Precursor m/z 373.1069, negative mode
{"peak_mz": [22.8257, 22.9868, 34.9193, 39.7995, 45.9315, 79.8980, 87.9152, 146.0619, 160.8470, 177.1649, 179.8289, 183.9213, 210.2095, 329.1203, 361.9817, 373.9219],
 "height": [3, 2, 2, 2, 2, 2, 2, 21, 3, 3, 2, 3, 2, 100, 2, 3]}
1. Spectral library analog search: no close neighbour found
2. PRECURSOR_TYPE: [M-H]-
3. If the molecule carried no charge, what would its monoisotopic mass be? 374.1146
4. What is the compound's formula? C18H19ClN4O3
5. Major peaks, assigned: 146.0619 C9H8NO-
6. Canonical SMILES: CC(C(=O)O)c1cccc(NC(=O)c2nc(N3CCCC3)ncc2Cl)c1
7. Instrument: Bruker timsTOF Pro 2
8. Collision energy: 20/40/60 eV combined
9. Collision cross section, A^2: 200.5
